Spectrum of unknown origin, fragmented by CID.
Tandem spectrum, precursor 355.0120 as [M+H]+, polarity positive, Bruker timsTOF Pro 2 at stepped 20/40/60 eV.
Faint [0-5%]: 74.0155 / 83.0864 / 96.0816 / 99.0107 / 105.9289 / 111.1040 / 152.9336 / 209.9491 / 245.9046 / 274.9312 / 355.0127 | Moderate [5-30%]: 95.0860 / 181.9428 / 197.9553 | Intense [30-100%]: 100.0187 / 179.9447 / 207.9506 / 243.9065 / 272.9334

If [M+H]+ is correct, the neutral compound is 355.0120 - 1.0073 = 354.0047 Da.
The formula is C14H15BrN2O2S (+2.7 ppm, RDBE 8).
The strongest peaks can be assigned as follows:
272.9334 C8H6BrN2O2S+, loss of C6H10
243.9065 C7H3BrNO2S+, loss of C7H13N
179.9447 C7H3BrN+, loss of C7H13NO2S
100.0187 C7H2N+, loss of C7H14BrNO2S
96.0816 C6H10N+, loss of C8H6BrNO2S
95.0860 C7H11+, loss of C7H5BrN2O2S
83.0864 C6H11+, loss of C8H5BrN2O2S
Solution: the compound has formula C14H15BrN2O2S and SMILES CC1=C(C)CN(S(=O)(=O)c2ccc(C#N)c(Br)c2)CC1.
